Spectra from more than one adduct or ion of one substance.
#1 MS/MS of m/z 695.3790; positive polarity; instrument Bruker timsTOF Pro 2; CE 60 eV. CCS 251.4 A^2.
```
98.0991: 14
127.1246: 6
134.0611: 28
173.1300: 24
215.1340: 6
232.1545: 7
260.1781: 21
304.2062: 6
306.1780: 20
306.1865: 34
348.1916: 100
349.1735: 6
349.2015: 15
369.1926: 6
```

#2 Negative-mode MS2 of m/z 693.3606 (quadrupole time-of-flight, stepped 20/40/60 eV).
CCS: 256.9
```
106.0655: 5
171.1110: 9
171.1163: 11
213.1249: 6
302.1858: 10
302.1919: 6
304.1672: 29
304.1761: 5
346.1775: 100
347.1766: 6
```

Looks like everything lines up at 347.1859 from 695.3790 as [2M+H]+, 347.1839 from 693.3606 as [2M-H]- neutral.
1. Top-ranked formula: C18H25N3O4
2. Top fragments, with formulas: from the [2M-H]- precursor, 346.1775 C18H24N3O4-, 304.1672 C16H22N3O3-, 302.1858 C17H24N3O2-, 213.1249 C10H17N2O3-, 106.0655 C7H8N-
3. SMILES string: c1cc(C)ncc1CC(=O)N1CCCC(N(CC(=O)O)C(C)=O)CC1
4. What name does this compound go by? 2-(N-{1-[2-(6-methylpyridin-3-yl)acetyl]azepan-4-yl}acetamido)acetic acid
